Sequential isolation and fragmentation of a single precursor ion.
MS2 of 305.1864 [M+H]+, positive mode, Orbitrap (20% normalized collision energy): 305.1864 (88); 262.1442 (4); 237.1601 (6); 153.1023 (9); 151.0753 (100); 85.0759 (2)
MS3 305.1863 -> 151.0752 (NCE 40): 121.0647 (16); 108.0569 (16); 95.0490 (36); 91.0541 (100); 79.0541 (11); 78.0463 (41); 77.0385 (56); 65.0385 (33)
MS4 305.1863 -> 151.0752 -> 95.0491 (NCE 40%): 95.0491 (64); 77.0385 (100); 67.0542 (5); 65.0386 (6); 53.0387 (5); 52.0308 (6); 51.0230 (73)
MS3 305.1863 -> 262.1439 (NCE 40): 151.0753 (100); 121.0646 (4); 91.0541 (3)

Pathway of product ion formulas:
C17H25N2O3+ -(C8H14N2O)-> C9H11O2+ -(C3H4O)-> C6H7O+
C17H25N2O3+ -(C2H5N)-> C15H20NO3+
Question: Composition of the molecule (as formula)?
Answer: C17H24N2O3
Question: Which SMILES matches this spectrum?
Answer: COc1cc(CN2CCN(C(=O)C3CC3)CC2)cc(OC)c1
